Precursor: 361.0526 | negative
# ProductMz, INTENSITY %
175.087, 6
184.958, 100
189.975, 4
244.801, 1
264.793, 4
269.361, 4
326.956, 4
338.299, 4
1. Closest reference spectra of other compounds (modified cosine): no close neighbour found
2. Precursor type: [M-H]-
3. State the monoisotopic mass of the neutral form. 362.0589
4. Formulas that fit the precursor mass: C18H16Cl2N2O2 (+2.7 ppm), C24H11ClN2 (-3.3 ppm), C13H14Cl2F2N6 (-7.3 ppm), C17H13F2N2O3P (-9.1 ppm); 153 CHNOPSFCl formulas within 10 ppm
5. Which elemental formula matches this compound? C18H16Cl2N2O2
6. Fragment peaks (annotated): 184.958 C8H3Cl2O-, 175.087 C10H11N2O-
7. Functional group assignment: amide, benzene ring, aryl chloride
8. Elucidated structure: C(N)(=O)c1cccc2c1CCCN2C(=O)Cc1ccc(Cl)c(Cl)c1
9. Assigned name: 1-[2-(3,4-dichlorophenyl)acetyl]-1,2,3,4-tetrahydroquinoline-5-carboxamide
10. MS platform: Bruker timsTOF Pro 2
11. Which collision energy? 40 eV
12. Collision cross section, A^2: 191.1
